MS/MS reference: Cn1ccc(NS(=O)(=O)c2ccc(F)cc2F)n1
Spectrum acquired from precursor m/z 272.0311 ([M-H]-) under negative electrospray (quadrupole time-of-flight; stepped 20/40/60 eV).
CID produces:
m_z <- c(93.0146, 113.0207, 173.0398, 188.0630, 225.0138, 237.0015, 252.0246, 272.0326)
i <- c(12, 9, 26, 6, 18, 100, 15, 24)
